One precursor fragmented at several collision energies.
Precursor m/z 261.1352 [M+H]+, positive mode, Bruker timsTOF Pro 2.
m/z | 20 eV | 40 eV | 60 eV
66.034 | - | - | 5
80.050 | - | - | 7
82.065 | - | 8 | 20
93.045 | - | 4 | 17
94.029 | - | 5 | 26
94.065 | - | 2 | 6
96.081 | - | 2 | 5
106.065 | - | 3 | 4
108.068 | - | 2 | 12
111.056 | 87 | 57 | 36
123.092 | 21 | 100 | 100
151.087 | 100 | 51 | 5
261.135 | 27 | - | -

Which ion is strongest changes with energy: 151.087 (C8H11N2O+) at the low end, 123.092 (C7H11N2+) at the high end.
{"formula": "C13H16N4O2", "name": "N-(3-hydroxypyridin-2-yl)-2-(1,3,5-trimethyl-1H-pyrazol-4-yl)acetamide", "smiles": "Cc1nn(C)c(C)c1CC(=O)Nc1ncccc1O"}
